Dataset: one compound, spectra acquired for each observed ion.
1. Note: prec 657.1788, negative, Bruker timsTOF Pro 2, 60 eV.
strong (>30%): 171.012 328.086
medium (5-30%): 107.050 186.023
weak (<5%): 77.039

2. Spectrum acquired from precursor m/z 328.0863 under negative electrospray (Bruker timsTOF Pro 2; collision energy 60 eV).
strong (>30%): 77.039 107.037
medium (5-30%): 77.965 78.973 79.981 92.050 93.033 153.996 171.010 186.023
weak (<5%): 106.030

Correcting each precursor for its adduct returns 329.0930 from 657.1788 as [2M-H]-; 329.0936 from 328.0863 as [M-H]-.
1. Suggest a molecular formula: C14H19NO6S
2. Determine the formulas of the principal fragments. from the [M-H]- precursor, 186.023 C7H8NO3S-, 107.037 C6H5NO-, 78.973 HNO2S-, 77.965 NO2S-, 77.039 C6H5-
3. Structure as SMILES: COc1ccccc1S(=O)(=O)NC(C(=O)O)C1CCOCC1
